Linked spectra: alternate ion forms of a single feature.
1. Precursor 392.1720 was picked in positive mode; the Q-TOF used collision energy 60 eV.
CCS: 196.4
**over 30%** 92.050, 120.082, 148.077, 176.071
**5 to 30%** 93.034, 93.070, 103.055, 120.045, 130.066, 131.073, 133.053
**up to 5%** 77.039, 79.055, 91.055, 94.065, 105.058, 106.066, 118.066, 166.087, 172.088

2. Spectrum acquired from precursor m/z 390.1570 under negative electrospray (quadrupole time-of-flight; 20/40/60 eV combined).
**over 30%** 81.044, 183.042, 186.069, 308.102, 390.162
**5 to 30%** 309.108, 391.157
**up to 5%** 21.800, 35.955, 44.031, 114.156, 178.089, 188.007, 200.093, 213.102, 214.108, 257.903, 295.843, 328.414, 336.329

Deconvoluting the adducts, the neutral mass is 391.1647 from 392.1720 as [M+H]+; 391.1643 from 390.1570 as [M-H]-.
FORMULA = C21H21N5O3
FRAGMENTS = from the [M+H]+ precursor, 176.071 C10H10NO2+, 148.077 C9H10NO+, 120.082 C8H10N+, 120.045 C7H6NO+, 92.050 C6H6N+
SMILES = CCC(=O)Nc1cccc(C(=O)Nc2cc(C(N)=O)ccc2-n2cc(C)cn2)c1
NAME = 4-(4-methyl-1H-pyrazol-1-yl)-3-(3-propanamidobenzamido)benzamide
